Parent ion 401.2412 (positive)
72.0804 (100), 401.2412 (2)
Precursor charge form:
[M+H]+
Formulas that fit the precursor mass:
C19H28N8O2 (+1.0 ppm), C16H29FN8O3 (-1.9 ppm), C24H30F2N2O (+3.3 ppm), C17H38FN2O3PS (+3.6 ppm), C15H36N4O6S (-4.1 ppm); 29 CHNOPSFCl formulas within 5 ppm
Determine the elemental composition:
C19H28N8O2
SMILES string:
CCCCNc1nc(N)c2[nH]c(=O)n(Cc3ccc(OCCN(C)C)nc3)c2n1
Instrument:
Orbitrap ID-X
Energy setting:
NCE 15%
